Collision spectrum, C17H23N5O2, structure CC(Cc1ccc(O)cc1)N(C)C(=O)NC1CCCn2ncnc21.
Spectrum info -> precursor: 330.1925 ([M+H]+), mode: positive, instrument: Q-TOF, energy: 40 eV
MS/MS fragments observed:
      m/z      相対強度        帰属
   77.039         3     C6H5+
  107.050       100    C7H7O+
  122.072        83   C6H8N3+
  135.081        41   C9H11O+
  139.098        10  C6H11N4+
  165.077        15  C7H9N4O+
  192.102         4 C11H14NO2+
Ion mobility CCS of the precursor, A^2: 172.7
